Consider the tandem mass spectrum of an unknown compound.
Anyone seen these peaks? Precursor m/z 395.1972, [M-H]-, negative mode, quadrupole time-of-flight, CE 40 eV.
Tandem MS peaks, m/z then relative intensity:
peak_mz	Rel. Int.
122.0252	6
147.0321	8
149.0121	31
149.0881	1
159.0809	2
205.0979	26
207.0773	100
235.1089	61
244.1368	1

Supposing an [M-H]- ion, M works out to 395.1972 + 1.0073 = 396.2045 Da.
Got 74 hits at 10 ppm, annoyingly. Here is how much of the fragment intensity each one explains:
C18H29ClN6O2 +1.1 ppm, 99%
C23H28N2O4 -1.1 ppm, 96%
C17H29N6O3P +1.5 ppm, 99%
C16H25FN8O3 +2.8 ppm, 99%
Rather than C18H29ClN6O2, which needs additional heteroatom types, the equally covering C23H28N2O4 is selected (-1.1 ppm, RDBE 11).
Which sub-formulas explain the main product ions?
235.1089 C12H15N2O3-, loss of C11H12O
207.0773 C10H11N2O3-, loss of C13H16O
205.0979 C11H13N2O2-, loss of C12H14O2
149.0121 C7H3NO3-, loss of C16H24NO
147.0321 C8H5NO2-, loss of C15H22NO2
122.0252 C6H4NO2-, loss of C17H23NO2
For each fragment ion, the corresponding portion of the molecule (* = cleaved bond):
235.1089 *N(CC)CC(=O)Nc1ccc2c(c1)OCCO2
207.0773 *N(*)CC(=O)Nc1ccc2c(c1)OCCO2
Match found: C23H28N2O4 / c1(CCC(=O)N(CC)CC(=O)Nc2ccc3c(c2)OCCO3)ccc(C)cc1C
